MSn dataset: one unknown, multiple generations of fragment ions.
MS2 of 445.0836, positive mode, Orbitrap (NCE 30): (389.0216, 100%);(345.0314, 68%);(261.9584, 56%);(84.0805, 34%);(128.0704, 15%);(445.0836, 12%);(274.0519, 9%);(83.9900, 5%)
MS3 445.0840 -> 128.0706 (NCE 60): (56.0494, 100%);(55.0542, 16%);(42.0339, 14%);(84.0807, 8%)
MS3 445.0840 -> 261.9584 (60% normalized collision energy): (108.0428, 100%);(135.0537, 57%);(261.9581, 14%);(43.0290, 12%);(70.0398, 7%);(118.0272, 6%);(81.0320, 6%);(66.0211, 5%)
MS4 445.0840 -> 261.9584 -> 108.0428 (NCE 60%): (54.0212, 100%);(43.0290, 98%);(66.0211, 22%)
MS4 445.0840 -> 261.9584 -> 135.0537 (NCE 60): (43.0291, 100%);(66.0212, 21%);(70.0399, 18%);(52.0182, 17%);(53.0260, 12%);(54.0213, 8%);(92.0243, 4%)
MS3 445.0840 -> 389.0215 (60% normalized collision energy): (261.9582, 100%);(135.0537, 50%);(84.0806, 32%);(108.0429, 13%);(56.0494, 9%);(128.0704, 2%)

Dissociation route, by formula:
C15H22IN6O2+ -(C9H12IN5)-> C6H10NO2+
C15H22IN6O2+ -(C10H17NO2)-> C5H5IN5+ -(I)-> C5H5N5+
C15H22IN6O2+ -(C4H8)-> C11H14IN6O2+
1. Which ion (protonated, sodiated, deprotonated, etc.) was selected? [M+H]+
2. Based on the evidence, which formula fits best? C15H21IN6O2
3. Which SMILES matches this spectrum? CC(C)(C)OC(=O)N1CCCC(n2nc(I)c3c(N)ncnc32)C1
